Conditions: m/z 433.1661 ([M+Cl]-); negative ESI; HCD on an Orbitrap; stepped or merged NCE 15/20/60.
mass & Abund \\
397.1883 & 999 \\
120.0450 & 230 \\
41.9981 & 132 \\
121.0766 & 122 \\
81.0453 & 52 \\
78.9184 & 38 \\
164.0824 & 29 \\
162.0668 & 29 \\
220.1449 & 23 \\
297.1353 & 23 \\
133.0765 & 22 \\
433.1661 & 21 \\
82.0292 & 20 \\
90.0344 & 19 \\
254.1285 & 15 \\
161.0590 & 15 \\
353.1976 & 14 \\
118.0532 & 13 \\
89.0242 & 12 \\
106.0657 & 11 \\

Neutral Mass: 398.1954
Formula: C21H26N4O4
Fragments: 397.1883 C21H25N4O4-; 121.0766 C7H9N2-; 120.0450 C7H6NO-; 81.0453 C4H5N2-; 41.9981 CNO-
Rdbe: 11
Groups: carboxylic acid; amide; lactam; benzene ring; pyrazole
Smiles: Cn1cc(C2C(CNC(=O)c3cccc(C(=O)O)c3)CC(=O)N2C(C)(C)C)cn1
